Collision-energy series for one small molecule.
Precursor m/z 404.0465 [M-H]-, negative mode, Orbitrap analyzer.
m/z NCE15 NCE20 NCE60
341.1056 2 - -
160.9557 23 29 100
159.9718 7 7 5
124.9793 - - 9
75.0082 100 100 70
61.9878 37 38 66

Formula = C20H17Cl2NO4
Smiles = O=C(COc1ccc(Cl)cc1Cl)NCC(O)c1ccc(-c2ccco2)cc1
Name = 2-(2,4-dichlorophenoxy)-N-{2-[4-(furan-2-yl)phenyl]-2-hydroxyethyl}acetamide
